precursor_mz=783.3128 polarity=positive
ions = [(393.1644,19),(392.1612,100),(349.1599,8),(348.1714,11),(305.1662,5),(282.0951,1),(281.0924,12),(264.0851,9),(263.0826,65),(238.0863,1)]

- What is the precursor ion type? [2M+H]+
- From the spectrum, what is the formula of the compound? C22H21N3O4
- double_bond_equivalents: 14
- Annotation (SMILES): Cc1ccc(-c2nnc(-c3ccc(C(=O)N4CCCCC4C(=O)O)cc3)o2)cc1
- Which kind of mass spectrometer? Bruker timsTOF Pro 2
- Collision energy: 60 eV
- CCS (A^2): 287.4
